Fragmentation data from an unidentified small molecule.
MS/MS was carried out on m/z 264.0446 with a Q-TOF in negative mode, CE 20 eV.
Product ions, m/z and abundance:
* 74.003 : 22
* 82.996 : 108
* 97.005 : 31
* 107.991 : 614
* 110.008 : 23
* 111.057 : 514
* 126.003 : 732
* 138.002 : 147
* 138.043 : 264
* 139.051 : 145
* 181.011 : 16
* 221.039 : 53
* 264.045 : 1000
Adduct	[M-H]-
Formula	C11H11N3O3S
Smiles	C=CCNC(=O)Cn1nc(-c2cccs2)oc1=O
